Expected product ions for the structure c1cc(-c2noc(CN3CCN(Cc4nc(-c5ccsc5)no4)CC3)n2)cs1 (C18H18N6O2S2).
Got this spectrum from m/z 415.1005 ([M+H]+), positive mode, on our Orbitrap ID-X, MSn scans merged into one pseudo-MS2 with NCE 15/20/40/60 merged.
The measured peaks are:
Peak m/z	42.034	56.049	68.049	70.065	82.065	83.060	96.068	97.076	98.084	110.006	111.092	137.017	154.097	235.101	263.096	415.101
int	8	5	3	12	18	17	4	7	25	4	82	17	4	4	100	3
